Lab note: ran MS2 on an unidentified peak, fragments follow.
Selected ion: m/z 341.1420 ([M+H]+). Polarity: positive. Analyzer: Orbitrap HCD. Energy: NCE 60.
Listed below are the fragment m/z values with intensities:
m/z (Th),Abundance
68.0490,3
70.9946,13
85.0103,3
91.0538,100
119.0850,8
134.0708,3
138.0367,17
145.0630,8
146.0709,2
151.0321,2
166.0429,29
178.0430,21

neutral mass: 340.1358
precursor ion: C18H21N4OS+
diagnostic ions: 91.0538 = benzyl/tropylium
formula: C18H20N4OS
groups: amide, benzene ring, pyrazole, thiazole
smiles: CCC(C(=O)NCCc1csc(-n2cccn2)n1)c1ccccc1
